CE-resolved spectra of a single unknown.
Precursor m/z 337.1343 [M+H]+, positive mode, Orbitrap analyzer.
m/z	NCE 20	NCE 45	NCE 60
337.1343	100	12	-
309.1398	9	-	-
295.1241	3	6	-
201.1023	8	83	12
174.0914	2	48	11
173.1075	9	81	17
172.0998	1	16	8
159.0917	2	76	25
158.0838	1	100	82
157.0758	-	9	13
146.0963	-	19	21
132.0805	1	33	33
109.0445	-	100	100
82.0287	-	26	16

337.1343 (C20H18FN2O2+) rules the low-energy spectrum, and 109.0445 (C7H6F+) rules the high-energy one.
formula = C20H17FN2O2
smiles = C1Cc2cc(-c3cc(C)no3)ccc2N1C(=O)Cc1ccc(F)cc1
name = 2-(4-FLUOROPHENYL)-1-[5-(3-METHYL-1,2-OXAZOL-5-YL)-2,3-DIHYDRO-1H-INDOL-1-YL]ETHAN-1-ONE
